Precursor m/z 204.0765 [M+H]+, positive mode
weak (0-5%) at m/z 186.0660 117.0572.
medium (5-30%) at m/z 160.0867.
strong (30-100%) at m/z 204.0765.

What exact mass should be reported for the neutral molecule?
203.0695
Which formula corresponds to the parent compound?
C10H9N3O2
Predicted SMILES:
n1cc(C(=O)O)c(C)n1-c1ccccn1
Instrument:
Orbitrap ID-X
Collision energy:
20% (normalized)
